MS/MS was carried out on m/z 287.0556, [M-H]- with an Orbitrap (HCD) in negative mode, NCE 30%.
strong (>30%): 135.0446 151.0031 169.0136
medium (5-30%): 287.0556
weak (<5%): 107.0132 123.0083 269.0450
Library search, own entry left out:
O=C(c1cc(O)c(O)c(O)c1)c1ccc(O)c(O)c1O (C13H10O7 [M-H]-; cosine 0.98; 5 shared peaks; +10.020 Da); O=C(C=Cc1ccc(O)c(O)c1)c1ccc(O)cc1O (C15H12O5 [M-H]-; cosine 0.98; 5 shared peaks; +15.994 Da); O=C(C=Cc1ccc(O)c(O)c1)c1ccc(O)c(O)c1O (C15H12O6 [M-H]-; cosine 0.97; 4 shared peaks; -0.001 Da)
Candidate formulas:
C10H19Cl2FN2S (-0.4 ppm), C15H12O6 (-1.8 ppm), C16H13FO2S (+2.9 ppm), C11H9ClN8 (-3.4 ppm), C10H15F3O4S (-5.0 ppm); 27 CHNOPSFCl formulas within 5 ppm
Formula:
C15H12O6
Fragmentation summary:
269.0450 C15H9O5-, 151.0031 C7H3O4-, 135.0446 C8H7O2-
Which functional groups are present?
ketone, phenol, benzene ring
Any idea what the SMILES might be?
O=C1CC(c2ccc(O)c(O)c2)Oc2c1ccc(O)c2O
Compound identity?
Isookanin
Typical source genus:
Acacia
